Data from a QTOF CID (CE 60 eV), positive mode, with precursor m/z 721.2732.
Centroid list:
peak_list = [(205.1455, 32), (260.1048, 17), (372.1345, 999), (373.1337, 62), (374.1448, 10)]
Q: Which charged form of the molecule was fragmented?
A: [2M+Na]+
Q: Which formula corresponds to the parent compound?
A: C17H20FN3O4
Q: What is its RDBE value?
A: 9
Q: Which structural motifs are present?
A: amide; methoxy; benzene ring; aryl fluoride
Q: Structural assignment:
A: COC(C)(C(=O)N1CC(OCc2nc(C)no2)C1)c1ccccc1F
Q: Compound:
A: 2-(2-fluorophenyl)-2-methoxy-1-{3-[(3-methyl-1,2,4-oxadiazol-5-yl)methoxy]azetidin-1-yl}propan-1-one
